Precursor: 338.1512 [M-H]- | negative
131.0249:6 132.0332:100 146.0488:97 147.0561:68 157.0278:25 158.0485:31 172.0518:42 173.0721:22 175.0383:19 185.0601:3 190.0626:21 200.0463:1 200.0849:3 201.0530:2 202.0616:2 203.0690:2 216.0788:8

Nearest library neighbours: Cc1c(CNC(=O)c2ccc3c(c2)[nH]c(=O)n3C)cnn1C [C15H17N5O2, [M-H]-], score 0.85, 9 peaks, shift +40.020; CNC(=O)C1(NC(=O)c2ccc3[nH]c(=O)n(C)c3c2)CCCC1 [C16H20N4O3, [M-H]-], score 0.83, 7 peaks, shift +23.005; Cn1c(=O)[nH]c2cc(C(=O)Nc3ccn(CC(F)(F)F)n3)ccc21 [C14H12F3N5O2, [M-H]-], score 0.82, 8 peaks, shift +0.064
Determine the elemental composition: C19H21N3O3
Which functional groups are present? amide; alcohol; benzene ring; imidazole
Can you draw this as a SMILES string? CC(NC(=O)c1ccc2[nH]c(=O)n(C)c2c1)C(O)Cc1ccccc1
Record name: N-(3-hydroxy-4-phenylbutan-2-yl)-3-methyl-2-oxo-2,3-dihydro-1H-1,3-benzodiazole-5-carboxamide
Instrument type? Bruker timsTOF Pro 2
CE: 60 eV
Collision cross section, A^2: 191.5
